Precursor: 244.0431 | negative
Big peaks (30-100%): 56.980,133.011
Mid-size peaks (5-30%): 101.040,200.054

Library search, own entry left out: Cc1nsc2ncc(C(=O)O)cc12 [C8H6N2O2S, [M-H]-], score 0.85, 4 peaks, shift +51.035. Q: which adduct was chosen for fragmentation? [M-H]-. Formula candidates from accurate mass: C10H9F2NO4 (+1.7 ppm), C13H11NO2S (-2.7 ppm), C7H10F3NO5 (-3.0 ppm), C6H8FN7OS (+3.5 ppm); 10 CHNOPSFCl formulas within 5 ppm. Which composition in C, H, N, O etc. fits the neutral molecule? C13H11NO2S. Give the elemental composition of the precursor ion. C13H10NO2S-. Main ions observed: 200.054 C12H10NS-. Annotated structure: O=C(O)c1sc(C2CC2)nc1-c1ccccc1. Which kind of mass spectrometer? Orbitrap ID-X, MSn scans merged into one pseudo-MS2. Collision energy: NCE 15/20/40/60 merged.
